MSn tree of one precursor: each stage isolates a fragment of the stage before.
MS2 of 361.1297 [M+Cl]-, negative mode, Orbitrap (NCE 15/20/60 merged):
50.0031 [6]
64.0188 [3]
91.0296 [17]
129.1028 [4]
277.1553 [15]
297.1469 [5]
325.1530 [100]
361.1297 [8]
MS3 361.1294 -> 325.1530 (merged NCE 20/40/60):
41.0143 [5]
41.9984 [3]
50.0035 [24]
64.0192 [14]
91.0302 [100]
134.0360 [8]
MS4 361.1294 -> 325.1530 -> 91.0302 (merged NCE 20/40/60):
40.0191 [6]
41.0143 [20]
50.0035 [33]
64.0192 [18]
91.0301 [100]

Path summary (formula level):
C15H18ClN8O- -(ClH)-> C15H17N8O- -(C10H14N6O)-> C5H3N2-
FORMULA	C15H18N8O
SMILES	CN1CC(NC(=O)c2ccn3nnnc3c2)C(c2cncn2C)C1
